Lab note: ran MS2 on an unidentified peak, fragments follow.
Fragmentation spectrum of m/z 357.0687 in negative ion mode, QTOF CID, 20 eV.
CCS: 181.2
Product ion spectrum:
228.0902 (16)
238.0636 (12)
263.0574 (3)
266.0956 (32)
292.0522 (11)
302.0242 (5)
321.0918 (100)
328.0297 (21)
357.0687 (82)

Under [M-H]-, neutral M equals 357.0687 + 1.0073 = 358.0760 Da.
Accurate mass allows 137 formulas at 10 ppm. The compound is C15H19ClN2O4S (+1.6 ppm, 7 rings plus double bonds).
Explained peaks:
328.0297 C13H13ClN2O4S-, loss of C2H5
321.0918 C15H17N2O4S-, loss of hydrogen chloride (ClH)
292.0522 C13H12N2O4S-, loss of C2H6Cl
238.0636 C12H13ClNO2-, loss of C3H5NO2S
Fragment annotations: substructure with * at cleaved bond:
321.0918 *c1ccc(C(=O)NCC2CCCO2)cc1S(=O)(=O)NC1CC1
238.0636 *c1cc(C(=O)NCC2CCCO2)ccc1Cl
Pretty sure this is O=C(NCC1CCCO1)c1ccc(Cl)c(S(=O)(=O)NC2CC2)c1 - formula checks out as C15H19ClN2O4S.
